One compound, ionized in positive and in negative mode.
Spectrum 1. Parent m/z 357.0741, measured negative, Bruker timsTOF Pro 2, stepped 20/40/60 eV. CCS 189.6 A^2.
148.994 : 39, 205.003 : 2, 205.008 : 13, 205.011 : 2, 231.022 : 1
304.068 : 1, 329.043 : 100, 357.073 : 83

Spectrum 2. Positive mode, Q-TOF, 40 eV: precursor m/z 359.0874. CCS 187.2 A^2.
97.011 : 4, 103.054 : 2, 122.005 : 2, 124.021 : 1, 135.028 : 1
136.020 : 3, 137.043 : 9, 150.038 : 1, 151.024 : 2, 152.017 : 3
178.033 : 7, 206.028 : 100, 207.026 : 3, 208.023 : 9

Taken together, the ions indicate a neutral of 358.0814 from 357.0741 as [M-H]-, 358.0801 from 359.0874 as [M+H]+.
{"formula": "C18H18N2O2S2", "fragments": "from the [M-H]- precursor, 329.043 C16H13N2O2S2-; 205.008 C9H5N2O2S-; 148.994 C7H3NOS-", "smiles": "O=C1CCSc2ccc(C(=O)N3CCCC3c3cccs3)cc2N1", "name": "7-[2-(thiophen-2-yl)pyrrolidine-1-carbonyl]-2,3,4,5-tetrahydro-1,5-benzothiazepin-4-one"}
